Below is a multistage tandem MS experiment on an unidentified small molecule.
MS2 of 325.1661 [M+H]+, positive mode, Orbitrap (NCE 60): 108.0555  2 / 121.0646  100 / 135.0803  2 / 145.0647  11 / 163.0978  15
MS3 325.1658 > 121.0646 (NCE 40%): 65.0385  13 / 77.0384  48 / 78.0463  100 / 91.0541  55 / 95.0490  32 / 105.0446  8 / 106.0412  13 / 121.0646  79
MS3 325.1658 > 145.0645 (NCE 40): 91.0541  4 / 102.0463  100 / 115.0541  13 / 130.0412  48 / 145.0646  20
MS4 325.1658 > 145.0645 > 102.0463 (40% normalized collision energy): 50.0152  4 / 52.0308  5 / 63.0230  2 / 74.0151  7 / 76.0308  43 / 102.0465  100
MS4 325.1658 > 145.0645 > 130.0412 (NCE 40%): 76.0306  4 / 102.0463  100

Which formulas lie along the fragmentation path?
C18H21N4O2+ -(C10H12N4O)-> C8H9O+
C18H21N4O2+ -(C8H12N4O)-> C10H9O+ -(C2H3O)-> C8H6+
C18H21N4O2+ -(C8H12N4O)-> C10H9O+ -(CH3)-> C9H6O+
1. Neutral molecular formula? C18H20N4O2
2. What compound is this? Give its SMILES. CCc1nc2c(NC(=O)CCc3ccc(OC)cc3)cccn2n1
3. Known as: N-{2-ETHYL-[1,2,4]TRIAZOLO[1,5-A]PYRIDIN-8-YL}-3-(4-METHOXYPHENYL)PROPANAMIDE
